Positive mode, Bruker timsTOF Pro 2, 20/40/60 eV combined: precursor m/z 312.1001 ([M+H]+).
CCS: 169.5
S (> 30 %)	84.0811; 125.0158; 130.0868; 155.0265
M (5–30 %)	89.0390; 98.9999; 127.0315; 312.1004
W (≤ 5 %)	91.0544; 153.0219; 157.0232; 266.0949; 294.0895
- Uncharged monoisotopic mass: 311.0924
- The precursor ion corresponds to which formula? C15H19ClNO4+
- Major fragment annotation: 155.0265 C8H8ClO+; 130.0868 C6H12NO2+; 125.0158 C7H6Cl+
- what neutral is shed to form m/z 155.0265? C7H11NO3
- Identify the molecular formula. C15H18ClNO4
- Annotated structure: COc1ccc(Cl)cc1CC(=O)N1CCCCC1C(=O)O
